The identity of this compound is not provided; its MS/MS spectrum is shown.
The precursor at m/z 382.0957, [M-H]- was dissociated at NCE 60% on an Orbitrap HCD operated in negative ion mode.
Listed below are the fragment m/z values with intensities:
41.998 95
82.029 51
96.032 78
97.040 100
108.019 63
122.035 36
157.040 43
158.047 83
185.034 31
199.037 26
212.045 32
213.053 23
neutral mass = 383.1037
fragments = 97.040 C4H5N2O-, 82.029 C4H4NO-, 41.998 CNO-
diagnostic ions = 41.998 = cyanate
formula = C20H18ClN3O3
groups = amide, benzene ring, aryl chloride
smiles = Cc1cc(NC(=O)C(Cc2ccccc2)NC(=O)c2ccccc2Cl)no1
